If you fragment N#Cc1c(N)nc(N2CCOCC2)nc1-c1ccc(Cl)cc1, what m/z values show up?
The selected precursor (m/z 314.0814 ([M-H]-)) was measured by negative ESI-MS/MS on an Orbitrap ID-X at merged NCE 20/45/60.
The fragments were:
major at m/z 314.0815 202.0175 [C10H5ClN3-].
moderate at m/z 245.0223 67.0300 270.0538 [C13H9ClN5-] 284.0694 [C14H11ClN5-] 296.0702 [C15H11ClN5-] 65.0143.
